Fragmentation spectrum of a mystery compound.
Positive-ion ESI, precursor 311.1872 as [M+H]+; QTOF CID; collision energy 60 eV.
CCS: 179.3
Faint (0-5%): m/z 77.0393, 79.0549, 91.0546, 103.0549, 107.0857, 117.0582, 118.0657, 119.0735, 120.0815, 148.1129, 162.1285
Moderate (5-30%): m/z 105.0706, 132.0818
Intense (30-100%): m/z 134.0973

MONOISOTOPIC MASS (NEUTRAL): 310.1794
Formula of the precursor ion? C18H23N4O+
Formula: C18H22N4O
Output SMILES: CCN(Cc1cc(-c2cnn(C)c2)no1)c1ccc(C)cc1C
